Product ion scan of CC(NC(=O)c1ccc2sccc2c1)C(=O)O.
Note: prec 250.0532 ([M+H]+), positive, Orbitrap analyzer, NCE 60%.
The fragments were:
89.038,"27" 109.011,"4" 123.026,"3" 133.011,"42"(C8H5S+) 151.021,"100" 161.006,"43"(C9H5OS+)
